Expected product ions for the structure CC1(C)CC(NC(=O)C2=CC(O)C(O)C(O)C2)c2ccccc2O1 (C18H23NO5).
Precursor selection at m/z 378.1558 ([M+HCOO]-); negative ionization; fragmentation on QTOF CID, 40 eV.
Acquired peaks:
mz,intensity
93.0347,20
111.0453,69
118.0301,19
120.0459,31
146.0251,93
174.0927,84
258.1134,45
296.1292,100
